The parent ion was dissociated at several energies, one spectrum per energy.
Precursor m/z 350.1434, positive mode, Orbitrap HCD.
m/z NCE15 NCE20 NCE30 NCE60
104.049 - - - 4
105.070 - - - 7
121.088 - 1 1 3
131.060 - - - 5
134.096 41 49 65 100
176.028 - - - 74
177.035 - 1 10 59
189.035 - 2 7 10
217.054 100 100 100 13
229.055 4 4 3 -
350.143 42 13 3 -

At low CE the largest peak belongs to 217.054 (C10H9N4S+); by high CE, 134.096 (C9H12N+) is largest.
By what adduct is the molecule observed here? [M+H]+. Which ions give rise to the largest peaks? 217.054 C10H9N4S+, 189.035 C9H7N3S+, 177.035 C8H7N3S+, 176.028 C8H6N3S+, 134.096 C9H12N+. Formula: C19H19N5S. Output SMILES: Cc1ccc(NCc2nnc(SCC#N)n2-c2ccccc2)c(C)c1.
